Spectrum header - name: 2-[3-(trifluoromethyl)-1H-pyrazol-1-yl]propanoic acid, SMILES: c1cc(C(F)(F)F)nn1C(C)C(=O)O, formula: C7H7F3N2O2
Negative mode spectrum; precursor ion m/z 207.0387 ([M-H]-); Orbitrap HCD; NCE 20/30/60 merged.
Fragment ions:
0-5%:
66.0344, 76.0188 [C5H2N-], 123.0359 [C6H4FN2-]
5-30%:
82.0094, 93.0454 [C5H5N2-], 135.0170 [C4H2F3N2-], 163.0482 [C6H6F3N2-], 207.0379 [C7H6F3N2O2-]
30-100%:
68.9952 [CF3-], 143.0420 [C6H5F2N2-]
